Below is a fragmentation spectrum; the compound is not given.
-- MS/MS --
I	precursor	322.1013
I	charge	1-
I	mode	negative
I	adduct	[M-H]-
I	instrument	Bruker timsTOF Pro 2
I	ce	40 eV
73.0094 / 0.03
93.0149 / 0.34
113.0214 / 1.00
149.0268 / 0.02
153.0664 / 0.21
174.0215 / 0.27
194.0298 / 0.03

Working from [M-H]-: M = 322.1013 + 1.0073 = 323.1086 Da.
Mass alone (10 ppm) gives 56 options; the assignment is C15H15F2N3O3, error +1.3 ppm, RDBE 9.
Consistent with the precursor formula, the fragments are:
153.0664 C7H9N2O2-, loss of C8H5F2NO
113.0214 C6H3F2-, loss of C9H11N3O3
93.0149 C6H2F-, loss of C9H12FN3O3
Fragments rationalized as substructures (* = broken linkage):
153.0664 *c1nnc(C2CCCOC2)o1
113.0214 *c1cccc(F)c1F
What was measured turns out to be c1(CNC(=O)c2cccc(F)c2F)nnc(C2CCCOC2)o1, i.e. C15H15F2N3O3.
